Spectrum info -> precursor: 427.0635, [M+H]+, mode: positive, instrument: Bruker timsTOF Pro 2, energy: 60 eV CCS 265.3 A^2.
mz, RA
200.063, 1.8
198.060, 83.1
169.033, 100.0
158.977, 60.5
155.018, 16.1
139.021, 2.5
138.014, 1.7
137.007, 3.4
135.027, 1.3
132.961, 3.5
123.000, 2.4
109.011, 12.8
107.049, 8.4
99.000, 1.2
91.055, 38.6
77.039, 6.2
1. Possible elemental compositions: C17H18N2O7S2 (+1.6 ppm), C19H20Cl2N2O3S (-2.2 ppm), C17H18F4O4S2 (-4.8 ppm); 320 CHNOPSFCl formulas within 10 ppm
2. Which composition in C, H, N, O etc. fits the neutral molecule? C19H20Cl2N2O3S
3. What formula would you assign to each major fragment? 198.060 C9H12NO2S+; 169.033 C8H9O2S+; 155.018 C7H7O2S+; 137.007 C7H5OS+; 109.011 C6H5S+; 91.055 C7H7+; 77.039 C6H5+
4. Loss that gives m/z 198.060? C10H9Cl2NO
5. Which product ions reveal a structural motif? 91.055 = benzyl/tropylium; 77.039 = phenyl
6. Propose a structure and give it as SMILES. CC(Cc1c(Cl)cccc1Cl)NC(=O)N1CCS(=O)(=O)c2ccccc2C1
7. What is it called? N-[1-(2,6-dichlorophenyl)propan-2-yl]-1,1-dioxo-2,3,4,5-tetrahydro-1lambda6,4-benzothiazepine-4-carboxamide
